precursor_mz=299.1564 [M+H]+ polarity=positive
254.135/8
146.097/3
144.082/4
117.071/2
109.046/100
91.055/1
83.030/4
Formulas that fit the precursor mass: C12H27ClN2O2S (+3.2 ppm), C18H19FN2O (+3.3 ppm), C10H23FN4O3S (+5.5 ppm), C11H16F2N8 (+8.5 ppm), C13H28ClO3P (+8.9 ppm); 27 CHNOPSFCl formulas within 10 ppm
Formula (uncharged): C18H19FN2O
Can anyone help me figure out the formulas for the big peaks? 254.135 C17H17FN+; 109.046 C7H6F+
SMILES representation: NC(=O)C1(c2ccccc2)CCN(Cc2ccccc2F)C1
Instrument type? Bruker timsTOF Pro 2
CE: 40 eV
CCS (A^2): 167.0
